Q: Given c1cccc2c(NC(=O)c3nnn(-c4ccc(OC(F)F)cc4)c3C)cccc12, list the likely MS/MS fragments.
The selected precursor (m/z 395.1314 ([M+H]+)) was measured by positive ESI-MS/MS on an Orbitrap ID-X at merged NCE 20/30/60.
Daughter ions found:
s above 30% of base peak | 184.057
m 5-30% | 224.052 / 367.124 / 123.035 / 146.060 / 270.069 / 171.036 / 174.055 / 208.076 / 142.065 [C10H8N+] / 115.054 / 395.131 [C21H17F2N4O2+]
